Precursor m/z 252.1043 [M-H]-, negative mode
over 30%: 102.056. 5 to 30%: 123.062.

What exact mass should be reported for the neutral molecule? 253.1114. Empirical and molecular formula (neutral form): C13H16FNO3. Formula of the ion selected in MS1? C13H15FNO3-. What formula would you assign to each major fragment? 123.062 C8H8F-; 102.056 C4H8NO2-. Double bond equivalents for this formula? 6. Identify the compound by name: 3-[2-(3-fluorophenyl)propanamido]butanoic acid. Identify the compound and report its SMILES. CC(CC(=O)O)NC(=O)C(C)c1cccc(F)c1. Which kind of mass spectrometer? Bruker timsTOF Pro 2. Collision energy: 40 eV. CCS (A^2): 161.7.
